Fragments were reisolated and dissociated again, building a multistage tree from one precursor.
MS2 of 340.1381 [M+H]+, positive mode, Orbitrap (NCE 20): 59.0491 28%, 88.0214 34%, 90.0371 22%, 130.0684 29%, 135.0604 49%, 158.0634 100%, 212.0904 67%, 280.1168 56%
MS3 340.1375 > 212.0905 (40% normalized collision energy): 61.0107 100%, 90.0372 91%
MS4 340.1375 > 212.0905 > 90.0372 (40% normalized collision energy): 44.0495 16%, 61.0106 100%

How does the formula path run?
C17H23FNO3S+ -(C6H8O3)-> C11H15FNS+ -(C8H7F)-> C3H8NS+
1. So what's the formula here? C17H22FNO3S
2. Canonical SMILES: CC(=O)OC(C)(C)C(=O)N1CCSC(c2ccccc2F)CC1
